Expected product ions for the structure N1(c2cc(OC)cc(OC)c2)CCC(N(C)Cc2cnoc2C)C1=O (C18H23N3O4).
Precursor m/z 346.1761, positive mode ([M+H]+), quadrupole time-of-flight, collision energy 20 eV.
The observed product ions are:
96.0454 13
166.0869 65
178.0871 17
192.1028 4
233.1298 4
235.1453 4
249.1239 4
251.1399 100
261.1244 23
263.1399 50
346.1773 13
